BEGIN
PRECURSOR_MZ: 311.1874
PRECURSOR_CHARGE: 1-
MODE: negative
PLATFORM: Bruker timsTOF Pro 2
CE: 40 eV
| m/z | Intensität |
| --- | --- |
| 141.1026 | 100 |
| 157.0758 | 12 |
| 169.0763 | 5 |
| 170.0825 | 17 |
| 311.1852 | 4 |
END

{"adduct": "[M-H]-", "neutral_mass": "312.1950", "formula": "C18H24N4O", "groups": "amide, tertiary amine, benzene ring, piperidine, pyrazole", "smiles": "C1CCN(Cc2cn[nH]c2-c2cccc(C)c2)CC1CC(N)=O", "name": "2-(1-{[5-(3-methylphenyl)-1H-pyrazol-4-yl]methyl}piperidin-3-yl)acetamide"}
